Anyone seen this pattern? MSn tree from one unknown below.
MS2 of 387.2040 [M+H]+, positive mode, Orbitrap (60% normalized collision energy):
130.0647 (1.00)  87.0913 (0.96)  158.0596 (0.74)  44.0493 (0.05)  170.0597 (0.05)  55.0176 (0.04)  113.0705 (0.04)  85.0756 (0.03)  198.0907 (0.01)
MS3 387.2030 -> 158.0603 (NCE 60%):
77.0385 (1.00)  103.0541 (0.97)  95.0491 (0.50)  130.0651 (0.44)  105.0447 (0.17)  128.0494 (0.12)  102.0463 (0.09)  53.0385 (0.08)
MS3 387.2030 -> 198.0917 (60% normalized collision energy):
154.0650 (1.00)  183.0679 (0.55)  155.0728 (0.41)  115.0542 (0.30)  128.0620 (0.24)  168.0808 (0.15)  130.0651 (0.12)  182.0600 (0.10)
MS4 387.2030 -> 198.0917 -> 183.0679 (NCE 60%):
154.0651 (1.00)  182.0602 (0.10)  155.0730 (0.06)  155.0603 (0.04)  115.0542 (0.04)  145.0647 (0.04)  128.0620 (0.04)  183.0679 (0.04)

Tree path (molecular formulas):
C20H27N4O4+ -(C7H15N3O3)-> C13H12NO+ -(CH3)-> C12H9NO+
Q: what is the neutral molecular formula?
C20H26N4O4
Structure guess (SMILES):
COC(=O)C(C)NC(=O)N1CCN(C(=O)CCc2c[nH]c3ccccc23)CC1
